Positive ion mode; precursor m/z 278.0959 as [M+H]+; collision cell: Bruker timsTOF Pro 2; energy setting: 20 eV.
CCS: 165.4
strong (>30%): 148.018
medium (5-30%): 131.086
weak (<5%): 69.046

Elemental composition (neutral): C13H15N3O2S. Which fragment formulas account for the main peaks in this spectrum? 131.086 C10H11+. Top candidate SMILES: C1Cc2cc(C)ccc2C1NS(=O)(=O)c1cn[nH]c1. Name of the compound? N-(5-methyl-2,3-dihydro-1H-inden-1-yl)-1H-pyrazole-4-sulfonamide.
